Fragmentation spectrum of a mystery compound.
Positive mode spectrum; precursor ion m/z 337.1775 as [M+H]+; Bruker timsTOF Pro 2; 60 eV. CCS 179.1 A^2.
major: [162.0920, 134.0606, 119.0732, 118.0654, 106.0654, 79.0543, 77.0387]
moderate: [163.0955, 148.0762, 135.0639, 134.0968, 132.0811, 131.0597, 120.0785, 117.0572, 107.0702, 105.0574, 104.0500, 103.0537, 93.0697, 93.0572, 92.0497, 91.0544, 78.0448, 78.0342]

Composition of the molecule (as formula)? C18H20N6O. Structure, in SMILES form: CCN(C)c1ccc(C(=O)Nc2cc(-n3cnnn3)ccc2C)cc1. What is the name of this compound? 4-[ethyl(methyl)amino]-N-[2-methyl-5-(1H-1,2,3,4-tetrazol-1-yl)phenyl]benzamide.
